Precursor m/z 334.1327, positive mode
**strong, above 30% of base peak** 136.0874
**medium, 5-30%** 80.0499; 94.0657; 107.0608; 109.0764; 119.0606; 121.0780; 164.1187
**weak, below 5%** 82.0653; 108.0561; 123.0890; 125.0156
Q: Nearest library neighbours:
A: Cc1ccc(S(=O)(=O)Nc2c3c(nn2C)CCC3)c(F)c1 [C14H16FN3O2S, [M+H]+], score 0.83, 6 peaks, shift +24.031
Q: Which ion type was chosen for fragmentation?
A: [M+H]+
Q: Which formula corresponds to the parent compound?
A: C17H20ClN3O2
Q: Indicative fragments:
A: 125.0156 = chlorobenzyl
Q: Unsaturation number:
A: 9
Q: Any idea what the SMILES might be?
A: Cc1cc(OC(C)C(=O)Nc2c3c(nn2C)CCC3)ccc1Cl
Q: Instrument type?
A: Bruker timsTOF Pro 2
Q: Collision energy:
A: 60 eV
Q: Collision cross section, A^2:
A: 183.0
